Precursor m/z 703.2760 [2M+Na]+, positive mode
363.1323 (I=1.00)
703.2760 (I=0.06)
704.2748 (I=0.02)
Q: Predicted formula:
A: C19H20N2O4
Q: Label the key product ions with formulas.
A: 363.1323 C19H20N2NaO4+
Q: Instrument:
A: Bruker timsTOF Pro 2
Q: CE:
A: 20 eV
Q: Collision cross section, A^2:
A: 264.5
